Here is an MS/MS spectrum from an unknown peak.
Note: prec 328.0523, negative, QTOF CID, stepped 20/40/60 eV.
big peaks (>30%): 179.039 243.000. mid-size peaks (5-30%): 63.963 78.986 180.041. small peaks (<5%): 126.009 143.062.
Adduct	[M-H]-
Formula	C13H16ClN3O3S
Smiles	c12ccc(Cl)cn1cc(CS(=O)(=O)CC(=O)NC(C)C)n2
